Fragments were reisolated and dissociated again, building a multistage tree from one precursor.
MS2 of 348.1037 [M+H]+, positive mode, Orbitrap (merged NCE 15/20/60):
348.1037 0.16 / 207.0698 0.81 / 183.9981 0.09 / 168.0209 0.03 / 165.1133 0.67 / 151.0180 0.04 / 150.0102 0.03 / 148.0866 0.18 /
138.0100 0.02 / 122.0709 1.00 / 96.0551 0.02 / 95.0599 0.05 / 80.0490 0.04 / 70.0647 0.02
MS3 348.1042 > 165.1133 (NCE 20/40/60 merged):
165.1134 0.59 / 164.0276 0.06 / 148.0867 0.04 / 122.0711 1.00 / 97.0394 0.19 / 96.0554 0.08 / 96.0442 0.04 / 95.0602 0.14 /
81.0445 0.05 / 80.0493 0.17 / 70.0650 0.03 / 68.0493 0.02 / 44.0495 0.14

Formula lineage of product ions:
C16H19ClN5S+ -(C8H6ClNS)-> C8H13N4+
- Chemical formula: C16H18ClN5S
- Molecule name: N-(4-chloro-2-methylphenyl)-4-(2-pyrimidinyl)-1-piperazinecarbothioamide
- Which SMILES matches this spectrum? n1cccnc1N1CCN(C(=S)Nc2ccc(Cl)cc2C)CC1
